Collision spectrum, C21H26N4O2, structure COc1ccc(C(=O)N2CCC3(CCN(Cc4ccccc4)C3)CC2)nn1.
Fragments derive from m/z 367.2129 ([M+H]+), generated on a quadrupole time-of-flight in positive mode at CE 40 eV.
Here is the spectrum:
{91.055, 100} [C7H7+], {275.151, 12} [C14H19N4O2+], {367.213, 11} [C21H27N4O2+], {246.124, 10} [C13H16N3O2+], {137.035, 4} [C6H5N2O2+], {166.061, 3} [C7H8N3O2+], {122.098, 2} [C8H12N+], {258.124, 2} [C14H16N3O2+].
CCS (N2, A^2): 185.1
